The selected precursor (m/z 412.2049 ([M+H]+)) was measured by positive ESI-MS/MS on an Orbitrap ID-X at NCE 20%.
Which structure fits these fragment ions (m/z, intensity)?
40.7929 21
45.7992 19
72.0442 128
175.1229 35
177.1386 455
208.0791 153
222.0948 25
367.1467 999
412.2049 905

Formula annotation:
C23H29N3O2S
Structure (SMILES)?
C1CN(c2cccc(C)c2)CCN1C(=O)C1CCc2sc(C(=O)N(C)C)cc2C1
Compound:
N,N-DIMETHYL-5-[4-(3-METHYLPHENYL)PIPERAZINE-1-CARBONYL]-4,5,6,7-TETRAHYDRO-1-BENZOTHIOPHENE-2-CARBOXAMIDE
